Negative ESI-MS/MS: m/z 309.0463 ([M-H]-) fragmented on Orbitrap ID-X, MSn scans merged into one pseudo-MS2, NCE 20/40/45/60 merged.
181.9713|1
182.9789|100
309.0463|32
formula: C14H15ClN2O2S
rdbe: 8
smiles: O=C(CCC1CCCO1)Nc1nc2ccc(Cl)cc2s1
